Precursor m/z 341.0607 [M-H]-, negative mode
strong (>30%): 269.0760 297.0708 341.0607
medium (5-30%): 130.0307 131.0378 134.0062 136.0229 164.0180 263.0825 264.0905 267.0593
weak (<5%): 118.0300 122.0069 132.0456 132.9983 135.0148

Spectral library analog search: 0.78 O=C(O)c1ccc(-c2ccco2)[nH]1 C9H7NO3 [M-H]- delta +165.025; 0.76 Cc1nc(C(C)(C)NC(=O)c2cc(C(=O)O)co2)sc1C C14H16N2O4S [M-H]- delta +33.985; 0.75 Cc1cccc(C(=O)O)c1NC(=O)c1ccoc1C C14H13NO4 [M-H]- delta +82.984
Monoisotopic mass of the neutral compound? 342.0674
Which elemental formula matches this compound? C17H14N2O4S
Resolved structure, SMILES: O=C1CSc2ccc(C(=O)NCc3cccc(C(=O)O)c3)cc2N1
Instrument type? Bruker timsTOF Pro 2
Which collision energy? stepped 20/40/60 eV
Collision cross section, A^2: 178.7
